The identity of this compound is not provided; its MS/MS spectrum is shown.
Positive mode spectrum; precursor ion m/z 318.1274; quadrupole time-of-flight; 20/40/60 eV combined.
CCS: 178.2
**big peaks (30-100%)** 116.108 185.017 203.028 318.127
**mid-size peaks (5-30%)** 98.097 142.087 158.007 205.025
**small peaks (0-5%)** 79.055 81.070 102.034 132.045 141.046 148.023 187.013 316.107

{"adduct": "[M+H]+", "neutral_mass": "317.1198", "precursor_ion": "C16H20N3O2S+", "fragments": "203.028 C10H7N2OS+; 185.017 C10H5N2S+; 142.087 C7H12NO2+; 116.108 C6H14NO+; 98.097 C6H12N+", "formula": "C16H19N3O2S", "rdbe": "9", "groups": "alcohol; urea; benzene ring; piperidine", "smiles": "O=C(Nc1csnc1-c1ccccc1)N1CCC(CO)CC1"}
